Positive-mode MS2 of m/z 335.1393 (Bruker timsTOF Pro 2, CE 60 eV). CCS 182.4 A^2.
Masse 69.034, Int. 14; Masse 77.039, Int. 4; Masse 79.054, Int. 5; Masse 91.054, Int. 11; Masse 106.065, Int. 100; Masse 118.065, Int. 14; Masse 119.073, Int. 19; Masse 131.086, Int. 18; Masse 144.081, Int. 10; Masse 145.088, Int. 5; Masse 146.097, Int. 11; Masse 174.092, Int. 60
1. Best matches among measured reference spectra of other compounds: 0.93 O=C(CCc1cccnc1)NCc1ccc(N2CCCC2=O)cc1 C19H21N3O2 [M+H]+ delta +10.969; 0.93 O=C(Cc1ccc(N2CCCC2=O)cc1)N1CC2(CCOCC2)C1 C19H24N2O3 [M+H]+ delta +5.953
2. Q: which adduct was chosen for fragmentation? [M+H-CH3OH]+
3. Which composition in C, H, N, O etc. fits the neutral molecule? C21H22N2O4
4. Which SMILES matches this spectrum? COC(=O)c1c(C)cccc1NC(=O)Cc1ccc(N2CCCC2=O)cc1
